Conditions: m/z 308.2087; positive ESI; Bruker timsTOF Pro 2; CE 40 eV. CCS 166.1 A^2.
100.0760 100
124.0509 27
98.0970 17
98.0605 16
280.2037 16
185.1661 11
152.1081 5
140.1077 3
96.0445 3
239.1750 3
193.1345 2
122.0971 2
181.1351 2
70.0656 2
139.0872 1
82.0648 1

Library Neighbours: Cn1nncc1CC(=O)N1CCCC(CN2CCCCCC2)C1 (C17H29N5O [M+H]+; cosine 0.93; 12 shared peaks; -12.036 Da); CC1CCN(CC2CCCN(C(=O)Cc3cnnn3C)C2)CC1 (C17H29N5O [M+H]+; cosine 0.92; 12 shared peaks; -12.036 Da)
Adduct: [M+H]+
Formula: C15H25N5O2
Smiles: Cn1nncc1CC(=O)N1CCCC(CN2CCOCC2)C1
